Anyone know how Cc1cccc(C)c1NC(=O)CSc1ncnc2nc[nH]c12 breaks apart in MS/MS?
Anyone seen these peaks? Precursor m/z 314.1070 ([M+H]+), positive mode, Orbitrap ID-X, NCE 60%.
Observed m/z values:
major, above 30% of base peak: 165.023 [C6H5N4S+] | moderate, 5-30%: 119.035 [C5H3N4+]	134.059	138.012 | minor, below 5%: 106.040	121.051 [C5H5N4+]	125.004	137.046	193.018 [C7H5N4OS+]
